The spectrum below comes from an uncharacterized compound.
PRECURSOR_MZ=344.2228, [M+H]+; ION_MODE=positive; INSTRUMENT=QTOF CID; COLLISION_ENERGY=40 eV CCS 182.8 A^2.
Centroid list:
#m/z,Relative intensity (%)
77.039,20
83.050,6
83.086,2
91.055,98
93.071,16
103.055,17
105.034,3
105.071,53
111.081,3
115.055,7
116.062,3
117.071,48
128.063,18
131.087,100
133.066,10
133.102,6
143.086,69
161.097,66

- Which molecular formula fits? C21H29NO3
- Candidate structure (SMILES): CCOC1CC(NC(=O)C2(c3ccccc3)CCOCC2)C12CCC2
